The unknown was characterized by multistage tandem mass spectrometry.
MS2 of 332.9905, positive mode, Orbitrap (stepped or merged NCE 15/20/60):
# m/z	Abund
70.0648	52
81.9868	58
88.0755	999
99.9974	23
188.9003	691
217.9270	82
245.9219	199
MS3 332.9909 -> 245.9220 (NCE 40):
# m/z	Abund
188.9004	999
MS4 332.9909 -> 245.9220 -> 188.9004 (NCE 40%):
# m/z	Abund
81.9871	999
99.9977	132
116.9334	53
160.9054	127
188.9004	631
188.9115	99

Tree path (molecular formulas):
C11H14BrN2O3S+ -(C4H9NO)-> C7H5BrNO2S+ -(C2H3NO)-> C5H2BrOS+
Which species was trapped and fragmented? [M+H]+. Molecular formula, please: C11H13BrN2O3S. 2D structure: O=C(NCC(=O)N1CCOCC1)c1csc(Br)c1.
